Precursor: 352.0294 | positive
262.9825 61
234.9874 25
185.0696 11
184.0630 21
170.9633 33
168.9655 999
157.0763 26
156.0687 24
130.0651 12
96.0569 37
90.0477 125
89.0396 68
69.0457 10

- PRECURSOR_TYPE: [M+H]+
- Monoisotopic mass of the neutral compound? 351.0219
- Molecular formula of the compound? C14H14BrN3O3
- Tentative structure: COC(=O)Cn1cc(NC(=O)Cc2ccc(Br)cc2)cn1
- MS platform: Bruker timsTOF Pro 2
- Which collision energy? 60 eV
- CCS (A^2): 179.8
